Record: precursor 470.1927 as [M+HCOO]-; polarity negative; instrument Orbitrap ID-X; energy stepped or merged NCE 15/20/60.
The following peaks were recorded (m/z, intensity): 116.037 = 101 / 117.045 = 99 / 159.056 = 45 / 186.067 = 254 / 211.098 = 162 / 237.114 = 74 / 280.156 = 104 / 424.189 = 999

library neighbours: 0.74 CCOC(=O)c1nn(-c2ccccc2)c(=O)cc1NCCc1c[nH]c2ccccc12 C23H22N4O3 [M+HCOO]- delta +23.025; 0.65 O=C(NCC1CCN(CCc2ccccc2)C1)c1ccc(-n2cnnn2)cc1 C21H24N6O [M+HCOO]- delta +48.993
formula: C24H23N7O
rdbe: 17
smiles: c1cc2nc[nH]c2cc1C(=O)N1CCN(c2nc(-c3ccccn3)nc3c2CCC3)CC1
